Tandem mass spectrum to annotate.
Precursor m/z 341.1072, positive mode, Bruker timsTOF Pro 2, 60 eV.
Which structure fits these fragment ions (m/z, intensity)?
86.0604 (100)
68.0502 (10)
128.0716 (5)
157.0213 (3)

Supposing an [M+H]+ ion, M works out to 341.1072 - 1.0073 = 340.0999 Da.
Formula: C16H18ClFN2O3, +2.7 ppm, RDBE 8 (one of 90 candidates at 10 ppm).
How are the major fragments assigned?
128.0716 C6H10NO2+, loss of C10H9ClFNO
86.0604 C4H8NO+, loss of C12H11ClFNO2
68.0502 C4H6N+, loss of C12H13ClFNO3
Conclusion: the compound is CC(=O)N1CC(O)CC1C(=O)N1CCc2c(Cl)cc(F)cc2C1, formula C16H18ClFN2O3.
